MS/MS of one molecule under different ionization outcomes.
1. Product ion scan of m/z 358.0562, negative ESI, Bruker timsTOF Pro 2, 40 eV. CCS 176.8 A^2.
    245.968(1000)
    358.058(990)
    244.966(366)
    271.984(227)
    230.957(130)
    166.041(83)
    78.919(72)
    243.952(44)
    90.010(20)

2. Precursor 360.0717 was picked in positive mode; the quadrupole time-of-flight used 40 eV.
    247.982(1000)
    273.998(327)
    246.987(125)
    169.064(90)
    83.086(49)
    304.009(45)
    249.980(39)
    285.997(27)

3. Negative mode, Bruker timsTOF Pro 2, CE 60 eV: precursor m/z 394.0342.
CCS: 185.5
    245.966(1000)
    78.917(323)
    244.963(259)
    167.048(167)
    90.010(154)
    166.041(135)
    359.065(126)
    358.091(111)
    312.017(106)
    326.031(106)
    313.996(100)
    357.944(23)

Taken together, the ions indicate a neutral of 359.0635 from 358.0562 as [M-H]-; 359.0644 from 360.0717 as [M+H]+; 359.0648 from 394.0342 as [M+Cl]-.
Neutral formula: C17H18BrN3O. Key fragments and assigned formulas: from the [M+Cl]- precursor, 359.065 C17H18BrN3O-; 245.966 C10H5BrN3-; 166.041 C10H4N3-; 78.917 Br-. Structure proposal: CC1(C)CC(Nc2c(C#N)cnc3c(Br)cccc23)CCO1.
